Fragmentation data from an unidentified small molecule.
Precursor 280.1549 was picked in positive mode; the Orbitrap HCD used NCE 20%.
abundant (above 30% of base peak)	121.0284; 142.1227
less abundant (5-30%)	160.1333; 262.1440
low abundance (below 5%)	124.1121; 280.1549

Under [M+H]+, neutral M equals 280.1549 - 1.0073 = 279.1476 Da.
5 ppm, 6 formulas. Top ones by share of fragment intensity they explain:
C8H21N7O2S -0.4 ppm, 55%
C15H21NO4 +2.0 ppm, 100%
C12H22FNO5 -2.1 ppm, 47%
C16H17N5 -2.8 ppm, 2%
C13H23F2NOS +2.8 ppm, 43%
The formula C15H21NO4 best accounts for the observed fragments, at +2.0 ppm and RDBE 6.
With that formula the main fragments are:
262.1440 C15H20NO3+, loss of water (H2O)
160.1333 C8H18NO2+, loss of C7H4O2
142.1227 C8H16NO+, loss of C7H6O3
124.1121 C8H14N+, loss of C7H8O4
121.0284 C7H5O2+, loss of C8H17NO2
Here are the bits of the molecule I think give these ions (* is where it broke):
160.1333 *NCCCCCCCC(=O)O
121.0284 *C(=O)c1ccccc1O
Compound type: Benzene and substituted derivatives / Benzoic acids and derivatives
This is Salcaprozic acid (C15H21NO4): O=C(O)CCCCCCCNC(=O)c1ccccc1O
